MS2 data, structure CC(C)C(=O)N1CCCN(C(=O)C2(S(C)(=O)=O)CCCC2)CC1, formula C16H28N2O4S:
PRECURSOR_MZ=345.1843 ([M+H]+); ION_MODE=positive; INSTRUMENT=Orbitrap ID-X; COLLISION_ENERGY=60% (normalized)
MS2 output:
Peak m/z | rel_int | annotation
---: | ---: | ---:
41.038 | 0.085 | C3H5+
43.054 | 0.106 | C3H7+
58.065 | 0.065 | C3H8N+
67.054 | 0.274 | C5H7+
82.065 | 0.066 | C5H8N+
83.073 | 0.170 | C5H9N+
85.064 | 0.416 | C5H9O+
95.049 | 1.000 | C6H7O+
99.091 | 0.128 | C5H11N2+
101.107 | 0.208 | C5H13N2+
152.107 | 0.232 | C9H14NO+
195.149 | 0.145 | C11H19N2O+
